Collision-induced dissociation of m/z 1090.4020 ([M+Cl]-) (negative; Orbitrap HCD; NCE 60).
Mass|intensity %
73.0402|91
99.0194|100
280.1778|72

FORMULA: C46H65N13O12S2
PRECURSOR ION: C46H65ClN13O12S2-
FRAGMENTS: 280.1778 C13H22N5O2-, 99.0194 C3H3N2O2-, 73.0402 C2H5N2O-
CLASS: Carboxylic acids and derivatives / Amino acids, peptides, and analogues
SMILES: NCCCCC(NC(=O)C1CCCN1C(=O)C1CSSCC(N)C(=O)NC(Cc2ccc(O)cc2)C(=O)NC(Cc2ccccc2)C(=O)NC(CCC(N)=O)C(=O)NC(CC(N)=O)C(=O)N1)C(=O)NCC(N)=O
NAME: Lypressin
